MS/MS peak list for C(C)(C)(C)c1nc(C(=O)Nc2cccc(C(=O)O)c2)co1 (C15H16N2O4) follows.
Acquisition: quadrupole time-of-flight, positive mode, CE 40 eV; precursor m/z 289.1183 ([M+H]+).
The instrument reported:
[
x 96.0090 abundance 1000 annotation C4H2NO2+
x 152.0713 abundance 720 annotation C8H10NO2+
x 92.0502 abundance 641 annotation C6H6N+
x 120.0451 abundance 453 annotation C7H6NO+
x 215.0453 abundance 181 annotation C11H7N2O3+
x 170.0820 abundance 91
x 121.0302 abundance 55 annotation C7H5O2+
x 187.0518 abundance 51 annotation C10H7N2O2+
x 124.0762 abundance 47 annotation C7H10NO+
x 271.1078 abundance 45 annotation C15H15N2O3+
x 169.0414 abundance 41 annotation C10H5N2O+
]
